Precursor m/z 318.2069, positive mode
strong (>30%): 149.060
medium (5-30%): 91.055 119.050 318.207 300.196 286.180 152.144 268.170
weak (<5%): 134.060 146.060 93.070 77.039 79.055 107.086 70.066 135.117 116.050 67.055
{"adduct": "[M+H]+", "formula": "C19H27NO3", "fragments": "300.196 C19H26NO2+; 286.180 C18H24NO2+; 149.060 C9H9O2+; 119.050 C8H7O+; 91.055 C7H7+", "smiles": "C1(O)CCCCC1C1CCCN1C(=O)c1ccccc1COC", "instrument": "Bruker timsTOF Pro 2", "collision_energy": "stepped 20/40/60 eV", "ccs": "248.8"}
